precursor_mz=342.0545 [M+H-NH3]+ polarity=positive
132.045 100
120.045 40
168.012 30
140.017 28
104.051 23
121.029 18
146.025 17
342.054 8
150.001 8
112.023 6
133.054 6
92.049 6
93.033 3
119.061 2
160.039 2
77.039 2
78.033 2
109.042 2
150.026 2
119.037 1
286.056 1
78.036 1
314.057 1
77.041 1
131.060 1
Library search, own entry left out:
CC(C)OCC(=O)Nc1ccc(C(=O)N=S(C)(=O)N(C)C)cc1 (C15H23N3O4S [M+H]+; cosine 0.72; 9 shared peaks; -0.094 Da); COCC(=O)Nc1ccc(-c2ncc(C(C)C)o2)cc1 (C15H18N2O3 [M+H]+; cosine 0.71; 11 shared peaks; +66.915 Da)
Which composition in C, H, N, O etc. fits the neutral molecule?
C16H14N4O4S
Which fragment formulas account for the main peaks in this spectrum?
168.012 C7H6NO2S+; 150.001 C7H4NOS+; 146.025 C8H4NO2+; 140.017 C6H6NOS+; 132.045 C8H6NO+; 120.045 C7H6NO+; 112.023 C5H6NS+; 104.051 C7H6N+
How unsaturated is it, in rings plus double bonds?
12
Structure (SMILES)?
NC(=O)c1ccc(NC(=O)CN2C=Nc3ccccc3S2(=O)=O)cc1
MS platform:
Bruker timsTOF Pro 2
Energy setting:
40 eV
Collision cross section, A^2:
173.9
